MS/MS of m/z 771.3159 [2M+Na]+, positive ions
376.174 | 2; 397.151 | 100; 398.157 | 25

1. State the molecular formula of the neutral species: C23H22N2O3
2. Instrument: Bruker timsTOF Pro 2
3. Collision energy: 20 eV
4. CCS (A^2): 279.5
